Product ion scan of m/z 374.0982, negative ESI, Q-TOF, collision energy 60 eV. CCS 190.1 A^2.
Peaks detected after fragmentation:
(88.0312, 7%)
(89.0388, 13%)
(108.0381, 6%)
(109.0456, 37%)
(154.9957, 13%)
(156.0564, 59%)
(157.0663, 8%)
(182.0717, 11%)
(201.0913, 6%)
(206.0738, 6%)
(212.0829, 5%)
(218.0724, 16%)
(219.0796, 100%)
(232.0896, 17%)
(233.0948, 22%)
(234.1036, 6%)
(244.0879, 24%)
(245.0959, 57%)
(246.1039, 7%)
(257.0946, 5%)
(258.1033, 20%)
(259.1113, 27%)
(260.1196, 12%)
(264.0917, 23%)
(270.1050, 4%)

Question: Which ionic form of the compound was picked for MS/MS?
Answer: [M-H]-
Question: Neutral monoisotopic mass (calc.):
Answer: 375.1053
Question: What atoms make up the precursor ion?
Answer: C18H17FN3O3S-
Question: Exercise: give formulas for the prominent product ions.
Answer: 182.0717 C11H8N3-; 156.0564 C9H6N3-; 109.0456 C7H6F-; 108.0381 C7H5F-; 89.0388 C7H5-
Question: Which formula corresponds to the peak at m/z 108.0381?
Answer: C7H5F-
Question: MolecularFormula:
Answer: C18H18FN3O3S
Question: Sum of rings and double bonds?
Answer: 11
Question: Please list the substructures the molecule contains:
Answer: aniline nitrogen; sulfonamide; benzene ring; imidazole; aryl fluoride
Question: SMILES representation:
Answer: Cc1cccc(S(=O)(=O)Nc2ccc3[nH]c(C4CCCO4)nc3c2)c1F
